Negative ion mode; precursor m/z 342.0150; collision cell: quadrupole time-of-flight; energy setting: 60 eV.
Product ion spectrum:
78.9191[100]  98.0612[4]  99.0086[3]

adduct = [M-H]-
formula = C14H15BrFNO3
fragments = 99.0086 C4H3O3-, 98.0612 C5H8NO-, 78.9191 Br-
smiles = c1(F)cc(Br)cc(C2CCCN2C(=O)CCC(=O)O)c1
